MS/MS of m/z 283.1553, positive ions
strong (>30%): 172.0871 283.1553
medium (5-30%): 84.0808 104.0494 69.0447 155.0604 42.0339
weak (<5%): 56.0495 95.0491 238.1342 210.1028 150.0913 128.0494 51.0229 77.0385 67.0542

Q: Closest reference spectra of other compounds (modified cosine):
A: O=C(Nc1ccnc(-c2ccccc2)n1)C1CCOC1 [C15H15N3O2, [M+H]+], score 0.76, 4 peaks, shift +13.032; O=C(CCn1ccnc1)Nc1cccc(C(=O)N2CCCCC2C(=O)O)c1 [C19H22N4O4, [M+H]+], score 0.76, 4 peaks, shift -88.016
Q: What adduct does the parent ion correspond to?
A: [M+H]+
Q: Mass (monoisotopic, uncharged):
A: 282.1481
Q: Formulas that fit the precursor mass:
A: C16H18N4O (-0.1 ppm), C8H20ClFN8 (-1.2 ppm), C13H19FN4O2 (-4.2 ppm), C11H18F4N4 (+4.5 ppm), C15H22O5 (+4.6 ppm); 9 CHNOPSFCl formulas within 5 ppm
Q: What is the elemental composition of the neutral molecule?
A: C16H18N4O
Q: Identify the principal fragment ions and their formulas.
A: 172.0871 C10H10N3+, 84.0808 C5H10N+, 69.0447 C3H5N2+
Q: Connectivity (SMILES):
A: c1ccc(-c2nccc(NC3CCCCNC3=O)n2)cc1
Q: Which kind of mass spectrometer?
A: Orbitrap ID-X, MSn scans merged into one pseudo-MS2
Q: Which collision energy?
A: merged NCE 20/40/45/60
